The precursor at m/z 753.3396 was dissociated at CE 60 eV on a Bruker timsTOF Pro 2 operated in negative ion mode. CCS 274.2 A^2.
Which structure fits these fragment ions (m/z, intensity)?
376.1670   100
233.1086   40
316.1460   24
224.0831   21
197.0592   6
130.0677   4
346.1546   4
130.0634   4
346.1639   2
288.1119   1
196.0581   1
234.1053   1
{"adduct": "[2M-H]-", "formula": "C22H23N3O3", "name": "3-({[(1-benzyl-3-phenyl-1H-pyrazol-4-yl)methyl]amino}methyl)oxetane-3-carboxylic acid", "smiles": "O=C(O)C1(CNCc2cn(Cc3ccccc3)nc2-c2ccccc2)COC1"}
